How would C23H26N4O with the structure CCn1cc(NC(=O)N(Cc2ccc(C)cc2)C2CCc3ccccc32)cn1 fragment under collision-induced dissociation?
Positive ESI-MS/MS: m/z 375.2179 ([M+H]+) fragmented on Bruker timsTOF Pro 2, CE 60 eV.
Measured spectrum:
| m/z | rel. int. | ion |
|---|---|---|
| 82.0405 | 86 | C3H4N3+ |
| 91.0548 | 81 | C7H7+ |
| 95.0607 | 31 | C5H7N2+ |
| 105.0704 | 204 | C8H9+ |
| 110.0354 | 999 | C4H4N3O+ |
| 115.0546 | 209 | C9H7+ |
| 117.0703 | 415 | C9H9+ |
| 138.0665 | 580 | C6H8N3O+ |
CCS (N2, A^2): 201.1
